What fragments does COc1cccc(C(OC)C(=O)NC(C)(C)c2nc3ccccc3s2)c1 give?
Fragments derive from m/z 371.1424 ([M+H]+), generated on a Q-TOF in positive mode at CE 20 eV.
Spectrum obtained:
- Big peaks (>30%): 176.053 [C10H10NS+], 339.117 [C19H19N2O2S+]
- Mid-size peaks (5-30%): 164.071 [C9H10NO2+], 371.144 [C20H23N2O3S+]
- Small peaks (<5%): 151.076 [C9H11O2+], 196.098 [C10H14NO3+]
CCS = 189.2
